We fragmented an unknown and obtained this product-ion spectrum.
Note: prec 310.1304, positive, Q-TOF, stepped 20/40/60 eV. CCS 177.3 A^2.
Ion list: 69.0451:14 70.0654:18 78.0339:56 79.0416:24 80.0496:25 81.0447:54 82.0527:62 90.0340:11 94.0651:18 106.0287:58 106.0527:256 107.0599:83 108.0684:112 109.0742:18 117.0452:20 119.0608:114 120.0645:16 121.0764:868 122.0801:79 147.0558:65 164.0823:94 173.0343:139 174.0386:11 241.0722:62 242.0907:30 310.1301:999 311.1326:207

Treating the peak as [M+H]+ leaves a neutral of 310.1304 - 1.0073 = 309.1231 Da.
10 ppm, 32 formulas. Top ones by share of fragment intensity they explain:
C16H15N5O2 +1.8 ppm, 89%
C13H16FN5O3 -1.9 ppm, 87%
C14H20N3O3P -3.6 ppm, 86%
C11H16ClN9 +4.5 ppm, 86%
C13H19N5O2S -9.1 ppm, 87%
In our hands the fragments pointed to C16H15N5O2: +1.8 ppm, RDBE 12.
Fragment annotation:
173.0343 C9H5N2O2+, loss of C7H11N3
164.0823 C8H10N3O+, loss of C8H6N2O
147.0558 C8H7N2O+, loss of C8H9N3O
121.0764 C7H9N2+, loss of C9H7N3O2
119.0608 C7H7N2+, loss of C9H9N3O2
108.0684 C6H8N2+, loss of C10H8N3O2
106.0527 C6H6N2+, loss of C10H10N3O2
Matched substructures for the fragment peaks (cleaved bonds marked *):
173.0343 *C(=O)c1cc(-c2cccnc2)on1
164.0823 *C(=O)N1CCCC1c1ncc[nH]1
147.0558 *c1cc(-c2cccnc2)on1
121.0764 *CCCC(*)c1ncc[nH]1
Structure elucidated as O=C(c1cc(-c2cccnc2)on1)N1CCCC1c1ncc[nH]1; its formula is C16H15N5O2.
